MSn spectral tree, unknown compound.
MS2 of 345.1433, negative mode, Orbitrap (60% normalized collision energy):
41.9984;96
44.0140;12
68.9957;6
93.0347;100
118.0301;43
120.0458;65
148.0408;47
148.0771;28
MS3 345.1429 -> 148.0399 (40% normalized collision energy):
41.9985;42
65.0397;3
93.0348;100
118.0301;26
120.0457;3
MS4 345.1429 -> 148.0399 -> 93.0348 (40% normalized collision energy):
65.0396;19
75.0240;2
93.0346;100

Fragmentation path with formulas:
C16H20F3N2O3- -(C8H14F3NO)-> C8H6NO2- -(C2HNO)-> C6H5O-
Q: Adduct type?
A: [M-H]-
Q: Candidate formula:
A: C16H21F3N2O3
Q: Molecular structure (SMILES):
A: FC(F)(F)C(NC(=O)NC1c2ccccc2OCC1CO)C(C)C
